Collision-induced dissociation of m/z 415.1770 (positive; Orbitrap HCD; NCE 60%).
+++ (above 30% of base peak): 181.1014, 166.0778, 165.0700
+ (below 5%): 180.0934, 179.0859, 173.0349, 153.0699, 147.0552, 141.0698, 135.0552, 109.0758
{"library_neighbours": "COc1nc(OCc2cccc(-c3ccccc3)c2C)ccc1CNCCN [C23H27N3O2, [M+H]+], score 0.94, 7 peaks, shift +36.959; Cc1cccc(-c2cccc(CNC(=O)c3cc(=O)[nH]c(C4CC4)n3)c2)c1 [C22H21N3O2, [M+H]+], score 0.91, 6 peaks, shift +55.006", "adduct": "[M+H]+", "neutral_mass": "414.1692", "formula": "C24H22N4O3", "groups": "imide; urea; benzene ring", "smiles": "c1ccc(N2C(=O)CNC2=O)cc1NC(=O)NCc1cccc(-c2ccc(C)cc2)c1"}
